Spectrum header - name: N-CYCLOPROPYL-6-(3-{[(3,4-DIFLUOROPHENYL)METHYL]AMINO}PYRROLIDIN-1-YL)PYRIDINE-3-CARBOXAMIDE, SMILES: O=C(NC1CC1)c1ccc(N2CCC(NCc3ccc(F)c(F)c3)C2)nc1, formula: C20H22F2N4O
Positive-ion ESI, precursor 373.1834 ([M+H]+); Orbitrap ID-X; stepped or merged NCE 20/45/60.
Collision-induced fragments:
373.183 100 C20H23F2N4O+
127.035 50 C7H5F2+
190.097 38 C10H12N3O+
230.128 26 C13H16N3O+
173.071 12 C10H9N2O+
290.146 11 C16H18F2N3+
273.119 11 C16H15F2N2+
162.066 10 C8H8N3O+
146.084 6 C9H10N2+
202.097 6 C11H12N3O+
316.126 6 C17H16F2N3O+
201.089 4 C11H11N3O+
145.076 4 C9H9N2+
218.116 4 C11H14N4O+
133.039 3 C7H5N2O+
245.139 3 C13H17N4O+
161.071 3 C9H9N2O+
68.049 2 C4H6N+
